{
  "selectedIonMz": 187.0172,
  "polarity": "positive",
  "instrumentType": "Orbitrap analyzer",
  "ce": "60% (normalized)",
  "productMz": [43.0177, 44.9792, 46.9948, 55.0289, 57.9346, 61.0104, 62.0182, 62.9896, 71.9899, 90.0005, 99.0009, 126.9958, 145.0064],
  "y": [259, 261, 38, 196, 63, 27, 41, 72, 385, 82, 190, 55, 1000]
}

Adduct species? [M+H]+
Monoisotopic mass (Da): 186.0099
What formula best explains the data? C6H6N2O3S
Which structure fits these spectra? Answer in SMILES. CC(=O)Nc1nc(C(=O)O)cs1
